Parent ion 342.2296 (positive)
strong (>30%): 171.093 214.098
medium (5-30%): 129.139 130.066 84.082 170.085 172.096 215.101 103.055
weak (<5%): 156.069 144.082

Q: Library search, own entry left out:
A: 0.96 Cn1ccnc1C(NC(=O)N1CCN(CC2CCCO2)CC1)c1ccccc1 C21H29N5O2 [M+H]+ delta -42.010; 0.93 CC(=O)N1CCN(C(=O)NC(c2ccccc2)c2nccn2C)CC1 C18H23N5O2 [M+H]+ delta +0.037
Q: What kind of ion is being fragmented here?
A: [M+H]+
Q: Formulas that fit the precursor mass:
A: C19H27N5O (+2.2 ppm), C17H32N3O2P (-2.6 ppm), C13H29F2N5O3 (-4.5 ppm); 17 CHNOPSFCl formulas within 10 ppm
Q: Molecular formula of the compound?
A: C19H27N5O
Q: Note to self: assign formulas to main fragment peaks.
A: 214.098 C12H12N3O+, 171.093 C11H11N2+, 170.085 C11H10N2+, 129.139 C7H17N2+, 84.082 C5H10N+
Q: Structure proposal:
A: CN(C)C1CCCN(C(=O)NC(c2ccccc2)c2nccn2C)C1
Q: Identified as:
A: 3-(dimethylamino)-N-[(1-methyl-1H-imidazol-2-yl)(phenyl)methyl]piperidine-1-carboxamide
Q: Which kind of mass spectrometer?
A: Bruker timsTOF Pro 2
Q: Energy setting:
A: stepped 20/40/60 eV
Q: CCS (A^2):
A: 259.3
